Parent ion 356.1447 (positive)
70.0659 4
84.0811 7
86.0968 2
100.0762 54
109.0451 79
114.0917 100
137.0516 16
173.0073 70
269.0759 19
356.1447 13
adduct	[M+H]+
neutral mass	355.1366
formula	C16H22FN3O3S
precursor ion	C16H23FN3O3S+
fragments	269.0759 C12H14FN2O2S+; 173.0073 C7H6FO2S+; 114.0917 C6H12NO+; 109.0451 C7H6F+; 100.0762 C5H10NO+
smiles	Cc1cc(S(=O)(=O)N(CCC#N)CCN2CCOCC2)ccc1F
instrument	Bruker timsTOF Pro 2
collision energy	40 eV
ccs	176.7
